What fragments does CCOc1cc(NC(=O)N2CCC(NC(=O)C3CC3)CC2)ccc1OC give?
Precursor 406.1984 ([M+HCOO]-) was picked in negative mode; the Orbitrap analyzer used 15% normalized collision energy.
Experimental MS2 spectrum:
44.9977 25
167.1184 21
360.1923 100
